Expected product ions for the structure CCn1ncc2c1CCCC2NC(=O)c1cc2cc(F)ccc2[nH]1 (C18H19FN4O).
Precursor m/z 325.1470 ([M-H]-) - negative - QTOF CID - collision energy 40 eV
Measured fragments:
114.035 (rel. int. 44) = C8H4N-
134.041 (rel. int. 1000) = C8H5FN-
177.047 (rel. int. 70) = C9H6FN2O-
325.149 (rel. int. 29) = C18H18FN4O-
